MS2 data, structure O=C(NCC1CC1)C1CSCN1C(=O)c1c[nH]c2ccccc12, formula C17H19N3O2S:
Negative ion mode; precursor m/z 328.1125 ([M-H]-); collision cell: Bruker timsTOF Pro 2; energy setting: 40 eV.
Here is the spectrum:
MAJOR, above 30% of base peak: 116.0502 [C8H6N-] 139.0869 [C7H11N2O-]
MODERATE, 5-30%: 165.0666 [C8H9N2O2-]
MINOR, below 5%: 125.0723 [C6H9N2O-] 151.0883 [C8H11N2O-]
Ion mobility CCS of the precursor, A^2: 184.1
